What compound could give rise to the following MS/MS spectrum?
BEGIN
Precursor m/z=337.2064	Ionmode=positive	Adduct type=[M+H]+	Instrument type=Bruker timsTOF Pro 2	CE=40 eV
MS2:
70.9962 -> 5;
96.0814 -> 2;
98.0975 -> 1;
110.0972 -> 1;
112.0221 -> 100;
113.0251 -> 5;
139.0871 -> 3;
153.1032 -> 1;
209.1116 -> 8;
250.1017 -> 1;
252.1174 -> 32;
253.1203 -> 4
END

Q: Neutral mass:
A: 336.1984
Q: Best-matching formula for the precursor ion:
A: C17H29N4OS+
Q: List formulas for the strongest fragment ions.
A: 252.1174 C12H18N3OS+; 209.1116 C11H17N2S+; 112.0221 C5H6NS+
Q: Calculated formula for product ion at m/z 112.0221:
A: C5H6NS+
Q: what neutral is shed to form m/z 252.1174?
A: C5H11N
Q: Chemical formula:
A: C17H28N4OS
Q: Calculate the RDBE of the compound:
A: 6
Q: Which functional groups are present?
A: tertiary amine, urea, piperidine, thiazole, prenyl
Q: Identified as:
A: 1-({1-[(2-methyl-1,3-thiazol-4-yl)methyl]piperidin-4-yl}methyl)-3-(3-methylbut-2-en-1-yl)urea
Q: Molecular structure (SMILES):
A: CC(C)=CCNC(=O)NCC1CCN(Cc2csc(C)n2)CC1
